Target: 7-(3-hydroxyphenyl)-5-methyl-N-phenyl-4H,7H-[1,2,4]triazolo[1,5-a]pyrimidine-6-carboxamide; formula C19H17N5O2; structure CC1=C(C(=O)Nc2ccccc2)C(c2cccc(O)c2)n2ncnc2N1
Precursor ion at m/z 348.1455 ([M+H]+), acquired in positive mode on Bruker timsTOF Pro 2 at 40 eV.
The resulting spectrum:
- strong: 171.0445 [C11H7O2+]
- medium: 85.0513 [C2H5N4+] 109.0511 111.0305 115.0547 [C9H7+] 118.0654 [C8H8N+] 143.0497 [C10H7O+] 237.0773 [C13H9N4O+] 238.0837 249.0787 255.0885 [C13H11N4O2+]
- weak: 198.0915
Ion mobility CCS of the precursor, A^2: 187.9
